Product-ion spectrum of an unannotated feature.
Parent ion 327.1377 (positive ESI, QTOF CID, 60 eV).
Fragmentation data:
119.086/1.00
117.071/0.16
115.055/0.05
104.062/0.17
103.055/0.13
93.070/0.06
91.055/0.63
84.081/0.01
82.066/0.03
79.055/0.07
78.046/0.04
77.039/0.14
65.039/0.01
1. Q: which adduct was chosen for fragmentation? [M+H]+
2. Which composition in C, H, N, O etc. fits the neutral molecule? C15H22N2O4S
3. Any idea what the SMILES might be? Cc1cc(C)cc(CNS(=O)(=O)N2CCC(C(=O)O)CC2)c1
